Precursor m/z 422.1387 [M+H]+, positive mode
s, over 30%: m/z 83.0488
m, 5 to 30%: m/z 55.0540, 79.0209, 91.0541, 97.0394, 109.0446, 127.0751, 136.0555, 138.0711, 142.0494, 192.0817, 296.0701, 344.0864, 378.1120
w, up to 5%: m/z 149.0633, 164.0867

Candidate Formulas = C18H21FN5O4P (-0.2 ppm), C14H26F3N3O4S2 (-0.6 ppm), C19H23N3O6S (+1.6 ppm), C14H18F3N7O5 (-1.7 ppm), C22H20ClN5O2 (+2.1 ppm); 92 CHNOPSFCl formulas within 5 ppm
Formula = C19H23N3O6S
Fragments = 378.1120 C17H20N3O5S+, 296.0701 C12H14N3O4S+, 142.0494 C6H8NO3+, 127.0751 C7H11O2+, 83.0488 C5H7O+
Class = Organoheterocyclic compounds / Azaspirodecane derivatives
Name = 8-{3-[2-(4-METHYLBENZENESULFONYL)ETHYL]-1,2,4-OXADIAZOLE-5-CARBONYL}-1,4-DIOXA-8-AZASPIRO[4.5]DECANE
Smiles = Cc1ccc(S(=O)(=O)CCc2noc(C(=O)N3CCC4(CC3)OCCO4)n2)cc1
Instrument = Orbitrap ID-X, MSn scans merged into one pseudo-MS2
Collision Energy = merged NCE 15/20/30/40/60
